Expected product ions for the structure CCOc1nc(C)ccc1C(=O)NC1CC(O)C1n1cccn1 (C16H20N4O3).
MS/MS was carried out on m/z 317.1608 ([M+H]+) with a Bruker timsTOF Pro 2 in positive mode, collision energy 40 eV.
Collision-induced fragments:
#MZ, rel. int., assignment
80.050, 35, C5H6N+
92.050, 31, C6H6N+
108.045, 90, C6H6NO+
120.045, 41, C7H6NO+
136.040, 999, C7H6NO2+
138.055, 35, C7H8NO2+
164.071, 301, C9H10NO2+
CCS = 173.5
